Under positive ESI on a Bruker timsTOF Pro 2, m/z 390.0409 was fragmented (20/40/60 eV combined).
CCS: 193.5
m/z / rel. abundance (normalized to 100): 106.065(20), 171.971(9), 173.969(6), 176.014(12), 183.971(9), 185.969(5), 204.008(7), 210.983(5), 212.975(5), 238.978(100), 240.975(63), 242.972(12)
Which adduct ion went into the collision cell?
[M+H]+
exact_mass_neutral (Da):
389.0334
Precursor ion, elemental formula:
C18H14Cl2N3O3+
Which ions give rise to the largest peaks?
238.978 C10H5Cl2N2O+; 210.983 C9H5Cl2N2+; 106.065 C7H8N+
Deduce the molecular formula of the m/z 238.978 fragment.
C10H5Cl2N2O+
Loss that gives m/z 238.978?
C8H9NO2
Formula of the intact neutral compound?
C18H13Cl2N3O3
RDB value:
13
Anyone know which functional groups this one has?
carboxylic acid, amide, benzene ring, pyrazole, aryl chloride
What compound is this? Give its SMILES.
O=C(NC(C(=O)O)c1ccccc1)c1cnn(-c2ccc(Cl)cc2Cl)c1
